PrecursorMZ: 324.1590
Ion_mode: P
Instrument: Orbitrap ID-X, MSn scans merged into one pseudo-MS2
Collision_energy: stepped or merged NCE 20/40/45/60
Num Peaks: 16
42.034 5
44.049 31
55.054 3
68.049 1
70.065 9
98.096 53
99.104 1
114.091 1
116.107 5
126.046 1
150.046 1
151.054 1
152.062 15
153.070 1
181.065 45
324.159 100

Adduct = [M+H]+
Formula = C20H21NO3
Fragments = 181.065 C13H9O+; 152.062 C12H8+; 116.107 C6H14NO+; 98.096 C6H12N+; 70.065 C4H8N+; 44.049 C2H6N+; 42.034 C2H4N+
Groups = ester; tertiary amine; benzene ring; piperidine
Smiles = CN1CCC(OC(=O)C2c3ccccc3Oc3ccccc32)CC1
